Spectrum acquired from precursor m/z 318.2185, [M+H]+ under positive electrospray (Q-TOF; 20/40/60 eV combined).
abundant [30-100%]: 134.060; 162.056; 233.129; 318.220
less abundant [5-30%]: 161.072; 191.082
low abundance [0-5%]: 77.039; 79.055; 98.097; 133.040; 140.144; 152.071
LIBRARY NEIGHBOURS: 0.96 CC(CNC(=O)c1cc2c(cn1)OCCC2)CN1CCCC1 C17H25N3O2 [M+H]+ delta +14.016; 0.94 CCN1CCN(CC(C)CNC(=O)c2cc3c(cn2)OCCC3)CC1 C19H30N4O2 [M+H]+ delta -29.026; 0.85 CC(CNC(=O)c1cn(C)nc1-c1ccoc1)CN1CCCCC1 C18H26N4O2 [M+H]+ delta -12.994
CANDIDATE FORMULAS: C15H28FN3O3 (-0.8 ppm), C18H27N3O2 (+2.8 ppm), C8H25F2N9O2 (+4.1 ppm), C13H28ClN7 (+5.5 ppm), C15H31N3O2S (-7.8 ppm); 13 CHNOPSFCl formulas within 10 ppm
FORMULA: C18H27N3O2
FRAGMENTS: 233.129 C13H17N2O2+; 191.082 C10H11N2O2+; 162.056 C9H8NO2+; 161.072 C9H9N2O+; 134.060 C8H8NO+
NEUTRAL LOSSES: C5H11N (piperidine) to 233.129
SMILES: n1cc2c(cc1C(=O)NCC(C)CN1CCCCC1)CCCO2
